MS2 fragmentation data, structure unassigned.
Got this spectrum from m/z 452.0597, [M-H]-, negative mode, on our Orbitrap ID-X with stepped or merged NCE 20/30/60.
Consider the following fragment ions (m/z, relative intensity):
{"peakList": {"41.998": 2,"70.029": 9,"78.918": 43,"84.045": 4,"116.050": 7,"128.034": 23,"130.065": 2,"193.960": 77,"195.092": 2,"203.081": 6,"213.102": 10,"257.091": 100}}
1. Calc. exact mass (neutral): 453.0688
2. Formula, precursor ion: C22H19BrN3O3-
3. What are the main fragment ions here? 257.091 C14H13N2O3-, 213.102 C13H13N2O-, 203.081 C11H11N2O2-, 193.960 C8H5BrN-, 128.034 C5H6NO3-, 116.050 C8H6N-, 78.918 Br-, 70.029 C3H4NO-
4. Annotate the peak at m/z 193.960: C8H5BrN-
5. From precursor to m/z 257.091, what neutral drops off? C8H6BrN
6. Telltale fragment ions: 78.918 = bromide, 41.998 = cyanate
7. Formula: C22H20BrN3O3
8. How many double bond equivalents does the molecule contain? 14
9. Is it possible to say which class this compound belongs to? Organic acids and derivatives / Carboxylic acids and derivatives
10. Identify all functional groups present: carboxylic acid; amide; benzene ring; indole; aryl bromide
11. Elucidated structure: c1cc2ccc(Br)cc2n1CCC(=O)NC(Cc1c[nH]c2ccccc12)C(=O)O
